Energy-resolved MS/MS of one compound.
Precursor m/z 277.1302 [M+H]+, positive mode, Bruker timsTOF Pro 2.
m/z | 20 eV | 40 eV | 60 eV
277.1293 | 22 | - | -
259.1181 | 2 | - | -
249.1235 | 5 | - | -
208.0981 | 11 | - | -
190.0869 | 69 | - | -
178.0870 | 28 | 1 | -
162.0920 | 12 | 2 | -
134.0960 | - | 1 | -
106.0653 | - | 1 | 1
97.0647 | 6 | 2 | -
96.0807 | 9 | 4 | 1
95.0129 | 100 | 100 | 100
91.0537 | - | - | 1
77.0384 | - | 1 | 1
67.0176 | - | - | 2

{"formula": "C13H16N4O3", "name": "1-(furan-2-carbonyl)-3-[(1H-1,2,3-triazol-1-yl)methyl]piperidin-3-ol", "smiles": "n1(CC2(O)CCCN(C(=O)c3ccco3)C2)ccnn1"}
